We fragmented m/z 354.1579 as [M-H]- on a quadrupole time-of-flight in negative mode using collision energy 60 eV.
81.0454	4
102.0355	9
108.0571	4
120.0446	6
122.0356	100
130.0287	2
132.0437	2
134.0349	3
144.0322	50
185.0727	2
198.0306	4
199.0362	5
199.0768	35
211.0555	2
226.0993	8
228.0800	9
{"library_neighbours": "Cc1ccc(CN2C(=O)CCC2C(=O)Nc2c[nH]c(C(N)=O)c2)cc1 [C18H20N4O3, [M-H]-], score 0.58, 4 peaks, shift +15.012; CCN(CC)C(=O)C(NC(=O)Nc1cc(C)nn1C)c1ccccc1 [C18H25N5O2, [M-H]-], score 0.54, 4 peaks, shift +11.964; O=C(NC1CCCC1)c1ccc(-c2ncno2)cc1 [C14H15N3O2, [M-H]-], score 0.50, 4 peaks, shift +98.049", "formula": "C18H21N5O3", "fragments": "226.0993 C13H12N3O-, 122.0356 C5H4N3O-, 120.0446 C7H6NO-, 102.0355 C7H4N-, 81.0454 C4H5N2-", "groups": "amide; benzene ring; pyrazole", "smiles": "CNC(=O)Cn1nc(NC(=O)c2cccc(C(=O)NC3CC3)c2)cc1C"}
